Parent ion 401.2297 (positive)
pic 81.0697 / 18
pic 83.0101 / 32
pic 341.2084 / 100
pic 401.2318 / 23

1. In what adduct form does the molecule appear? [M+Na]+
2. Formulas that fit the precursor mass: C16H27FN10 (+0.2 ppm), C22H34O5 (-0.4 ppm), C19H35FO6 (-3.4 ppm), C23H30N4O (-3.9 ppm); 15 CHNOPSFCl formulas within 5 ppm
3. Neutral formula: C22H34O5
4. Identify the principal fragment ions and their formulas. 341.2084 C20H30NaO3+, 83.0101 C2H4NaO2+, 81.0697 C6H9+
5. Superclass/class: Prenol lipids / Diterpenoids
6. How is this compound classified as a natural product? Terpenoids; Diterpenoids
7. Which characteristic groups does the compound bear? carboxylic acid, ester
8. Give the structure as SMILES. CC(=O)OCC1=CCC2C(C)(C)CCCC2(C)C12CCC(C)(CC(=O)O)O2
9. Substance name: 17-Acetoxygrindelic acid
10. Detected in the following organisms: Grindelia hirsutula, Grindelia camporum, Grindelia stricta and others
11. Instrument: Orbitrap ID-X
12. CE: NCE 45%
